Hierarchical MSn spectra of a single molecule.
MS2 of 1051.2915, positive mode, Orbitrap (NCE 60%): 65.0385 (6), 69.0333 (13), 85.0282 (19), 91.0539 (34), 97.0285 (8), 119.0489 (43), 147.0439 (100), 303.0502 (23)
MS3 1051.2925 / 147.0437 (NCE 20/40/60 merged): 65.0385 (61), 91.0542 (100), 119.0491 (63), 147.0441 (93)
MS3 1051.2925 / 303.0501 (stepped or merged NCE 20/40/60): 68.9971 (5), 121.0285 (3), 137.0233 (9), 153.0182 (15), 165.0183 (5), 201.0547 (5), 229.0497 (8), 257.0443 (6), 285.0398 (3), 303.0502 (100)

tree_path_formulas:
C47H55O27+, minus C38H48O25 gives C9H7O2+
C47H55O27+, minus C32H44O20 gives C15H11O7+
Adduct: [M+H]+
Formula: C47H54O27
Np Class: Shikimates and Phenylpropanoids > Flavonoids > Flavonols
Smiles: CC1OC(OCC2OC(Oc3c(-c4ccc(O)c(O)c4)oc4cc(O)cc(O)c4c3=O)C(OC(=O)C=Cc3ccc(O)cc3)C(OC3OCC(O)C(O)C3O)C2O)C(O)C(OC2OC(CO)C(O)C(O)C2O)C1O
Name: Camelliquercetiside A
